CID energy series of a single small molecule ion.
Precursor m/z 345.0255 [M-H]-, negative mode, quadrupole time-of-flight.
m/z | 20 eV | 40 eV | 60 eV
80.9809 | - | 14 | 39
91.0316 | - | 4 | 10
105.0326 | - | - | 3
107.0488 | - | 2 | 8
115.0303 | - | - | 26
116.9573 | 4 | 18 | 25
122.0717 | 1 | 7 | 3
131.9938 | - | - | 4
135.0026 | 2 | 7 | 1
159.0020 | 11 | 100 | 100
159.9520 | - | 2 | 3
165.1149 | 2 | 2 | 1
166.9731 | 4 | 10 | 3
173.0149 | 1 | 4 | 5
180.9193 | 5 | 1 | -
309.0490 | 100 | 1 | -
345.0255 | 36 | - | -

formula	C12H15ClN4O2S2
smiles	CN1CCN(S(=O)(=O)c2ccc(Cl)s2)CC1c1ncc[nH]1
